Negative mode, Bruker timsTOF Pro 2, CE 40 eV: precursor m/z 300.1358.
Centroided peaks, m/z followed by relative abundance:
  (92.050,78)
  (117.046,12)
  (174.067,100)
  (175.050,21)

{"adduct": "[M-H]-", "candidate_formulas": "C9H25ClN5O2P (-1.2 ppm), C16H19N3O3 (+1.4 ppm), C13H23N3O3S (-9.8 ppm); 31 CHNOPSFCl formulas within 10 ppm", "formula": "C16H19N3O3", "precursor_ion": "C16H18N3O3-", "fragments": "175.050 C9H7N2O2-, 174.067 C9H8N3O-, 92.050 C6H6N-", "name": "2-{5-[(1-hydroxycyclopentyl)methyl]-1,2,4-oxadiazol-3-yl}-N-phenylacetamide", "smiles": "O=C(Cc1noc(CC2(O)CCCC2)n1)Nc1ccccc1"}
